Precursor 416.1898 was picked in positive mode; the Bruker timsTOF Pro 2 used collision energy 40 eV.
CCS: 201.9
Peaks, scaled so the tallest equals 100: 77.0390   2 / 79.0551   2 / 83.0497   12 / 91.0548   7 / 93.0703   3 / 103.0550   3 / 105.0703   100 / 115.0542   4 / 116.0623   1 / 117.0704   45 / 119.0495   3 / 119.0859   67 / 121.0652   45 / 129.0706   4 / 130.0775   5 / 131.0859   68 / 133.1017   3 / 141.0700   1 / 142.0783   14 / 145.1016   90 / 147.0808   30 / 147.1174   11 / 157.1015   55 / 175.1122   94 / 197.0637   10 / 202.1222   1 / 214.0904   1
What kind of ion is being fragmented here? [M+H]+. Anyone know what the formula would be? C23H29NO4S. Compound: N-{1-[4-(ethanesulfonyl)phenyl]ethyl}-4-(4-methylphenyl)oxane-4-carboxamide. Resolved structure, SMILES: CCS(=O)(=O)c1ccc(C(C)NC(=O)C2(c3ccc(C)cc3)CCOCC2)cc1.
